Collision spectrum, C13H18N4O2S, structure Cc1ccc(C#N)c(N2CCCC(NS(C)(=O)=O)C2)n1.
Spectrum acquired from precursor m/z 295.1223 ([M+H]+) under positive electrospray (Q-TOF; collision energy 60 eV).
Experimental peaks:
117.0450 100
90.0338 58
172.0871 53
146.0720 48
119.0606 40
158.0715 36
92.0495 36
157.0674 20
145.0763 18
184.0878 18
171.0822 17
168.0689 14
134.0715 12
133.0672 11
183.0888 10
144.0633 10
